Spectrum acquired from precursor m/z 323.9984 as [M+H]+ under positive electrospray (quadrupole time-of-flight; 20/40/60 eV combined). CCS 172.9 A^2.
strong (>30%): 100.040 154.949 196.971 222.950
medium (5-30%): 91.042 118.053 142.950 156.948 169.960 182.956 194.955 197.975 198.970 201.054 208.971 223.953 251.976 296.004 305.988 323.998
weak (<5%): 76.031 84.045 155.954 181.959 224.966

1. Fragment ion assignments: 296.004 C11H11BrN3O2+; 251.976 C9H7BrN3O+; 222.950 C8H4BrN2O+; 196.971 C7H6BrN2+; 194.955 C7H4BrN2+; 154.949 C6H4Br+; 118.053 C7H6N2+; 100.040 C4H6NO2+
2. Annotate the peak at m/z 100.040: C4H6NO2+
3. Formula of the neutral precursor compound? C12H10BrN3O3
4. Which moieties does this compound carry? carbamate, benzene ring, aryl bromide
5. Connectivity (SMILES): c1(-c2noc(C3CCOC(=O)N3)n2)ccc(Br)cc1
6. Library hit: 4-[3-(4-bromophenyl)-1,2,4-oxadiazol-5-yl]-1,3-oxazinan-2-one
